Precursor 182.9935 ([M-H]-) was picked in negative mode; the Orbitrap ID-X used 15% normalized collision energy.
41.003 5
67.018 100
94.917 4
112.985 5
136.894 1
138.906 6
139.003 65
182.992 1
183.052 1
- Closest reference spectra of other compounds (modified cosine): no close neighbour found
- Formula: C7H4O6
- Give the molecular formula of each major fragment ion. 139.003 C6H3O4-; 67.018 C4H3O-
- Predicted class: Pyranones and derivatives
- Substructures: carboxylic acid
- Assigned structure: c1c(C(=O)O)oc(C(=O)O)cc1=O
- Name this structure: Chelidonic acid
- It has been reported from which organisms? Chelidonium majus
